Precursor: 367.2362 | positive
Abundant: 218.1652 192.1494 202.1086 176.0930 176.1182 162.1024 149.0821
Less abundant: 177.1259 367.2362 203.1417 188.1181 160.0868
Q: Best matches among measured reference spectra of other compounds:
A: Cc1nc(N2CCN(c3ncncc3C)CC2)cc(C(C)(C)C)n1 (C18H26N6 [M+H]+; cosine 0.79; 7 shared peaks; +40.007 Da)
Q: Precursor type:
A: [M+H]+
Q: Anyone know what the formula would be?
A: C19H26N8
Q: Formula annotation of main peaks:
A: 218.1652 C13H20N3+, 202.1086 C10H12N5+, 192.1494 C11H18N3+, 176.1182 C10H14N3+, 176.0930 C8H10N5+
Q: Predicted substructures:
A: piperazine; imidazole; pyrimidine
Q: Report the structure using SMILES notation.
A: Cc1nc(N2CCN(c3ncnc4ncn(C)c34)CC2)cc(C(C)(C)C)n1
Q: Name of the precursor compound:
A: 6-[4-(6-tert-butyl-2-methylpyrimidin-4-yl)piperazin-1-yl]-7-methyl-7H-purine
Q: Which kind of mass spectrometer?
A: Orbitrap ID-X, MSn scans merged into one pseudo-MS2
Q: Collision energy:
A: stepped or merged NCE 20/40/45/60
